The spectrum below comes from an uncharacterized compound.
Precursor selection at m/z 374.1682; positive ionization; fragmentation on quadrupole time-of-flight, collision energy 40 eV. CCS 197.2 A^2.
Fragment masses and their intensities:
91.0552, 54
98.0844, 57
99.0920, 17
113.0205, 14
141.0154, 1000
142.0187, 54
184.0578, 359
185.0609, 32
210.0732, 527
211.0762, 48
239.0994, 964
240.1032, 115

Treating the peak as [M+H]+ leaves a neutral of 374.1682 - 1.0073 = 373.1609 Da.
The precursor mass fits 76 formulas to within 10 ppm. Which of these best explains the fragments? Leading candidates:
C13H21F2N9S +0.1 ppm, 100%
C17H22F3N3O3 -1.1 ppm, 100%
C20H21F2N3O2 +2.0 ppm, 100%
C12H20FN9O4 -3.5 ppm, 100%
Explained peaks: C20H21F2N3O2 ties C13H21F2N9S. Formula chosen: C20H21F2N3O2 (+2.0 ppm, RDBE 11).
Interpretation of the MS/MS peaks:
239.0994 C12H13F2N2O+, loss of C8H9NO
210.0732 C11H10F2NO+, loss of C9H12N2O
184.0578 C9H8F2NO+, loss of C11H14N2O
141.0154 C7H3F2O+, loss of C13H19N3O
98.0844 C5H10N2+, loss of C15H12F2NO2
Q: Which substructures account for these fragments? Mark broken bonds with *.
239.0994 *CN1CCN(C(=O)c2c(F)cccc2F)CC1
210.0732 *CCN(CC*)C(=O)c1c(F)cccc1F
141.0154 *C(=O)c1c(F)cccc1F
98.0844 *CN1CCN(*)CC1
Assigned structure O=C(CN1CCN(C(=O)c2c(F)cccc2F)CC1)NCc1ccccc1; molecular formula C20H21F2N3O2.
